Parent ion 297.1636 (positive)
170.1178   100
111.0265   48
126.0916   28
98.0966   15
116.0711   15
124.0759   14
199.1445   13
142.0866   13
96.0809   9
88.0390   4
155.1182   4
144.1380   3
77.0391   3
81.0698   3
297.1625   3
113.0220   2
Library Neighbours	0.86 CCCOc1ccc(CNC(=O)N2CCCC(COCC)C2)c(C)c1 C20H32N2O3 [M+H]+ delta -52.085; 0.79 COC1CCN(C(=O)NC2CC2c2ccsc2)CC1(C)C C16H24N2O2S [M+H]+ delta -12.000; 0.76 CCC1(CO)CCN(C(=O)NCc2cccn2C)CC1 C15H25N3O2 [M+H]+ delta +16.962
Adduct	[M+H]+
Formula	C15H24N2O2S
Fragments	199.1445 C10H19N2O2+, 170.1178 C9H16NO2+, 142.0866 C7H12NO2+, 126.0916 C7H12NO+, 124.0759 C7H10NO+, 111.0265 C6H7S+, 98.0966 C6H12N+, 96.0809 C6H10N+
Smiles	CCOCC1CCCN(C(=O)NCc2sccc2C)C1
Instrument	Bruker timsTOF Pro 2
Collision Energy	20/40/60 eV combined
Ccs	167.2
